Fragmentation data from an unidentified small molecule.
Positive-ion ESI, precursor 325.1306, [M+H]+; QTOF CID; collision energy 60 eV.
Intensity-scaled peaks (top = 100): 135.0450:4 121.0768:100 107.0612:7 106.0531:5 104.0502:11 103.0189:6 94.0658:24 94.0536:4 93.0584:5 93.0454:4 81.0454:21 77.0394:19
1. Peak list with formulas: 121.0768 C7H9N2+; 104.0502 C7H6N+; 94.0658 C6H8N+; 81.0454 C4H5N2+; 77.0394 C6H5+
2. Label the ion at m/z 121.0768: C7H9N2+
3. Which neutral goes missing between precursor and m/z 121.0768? C10H8N2O3
4. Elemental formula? C17H16N4O3
5. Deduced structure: O=C(OC)c1ccc(-c2noc(C3CCn4cncc4C3)n2)cc1
